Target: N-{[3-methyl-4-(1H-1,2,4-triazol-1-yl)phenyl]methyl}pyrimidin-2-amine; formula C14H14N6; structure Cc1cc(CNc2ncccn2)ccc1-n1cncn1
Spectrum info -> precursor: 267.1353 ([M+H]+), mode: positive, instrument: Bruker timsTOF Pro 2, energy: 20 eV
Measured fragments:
small peaks (0-5%): 118.065 [C8H8N+],198.103 [C12H12N3+]
mid-size peaks (5-30%): 108.056 [C5H6N3+],145.076,160.087 [C9H10N3+]
big peaks (30-100%): 172.087 [C10H10N3+],267.136 [C14H15N6+]
CCS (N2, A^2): 163.8
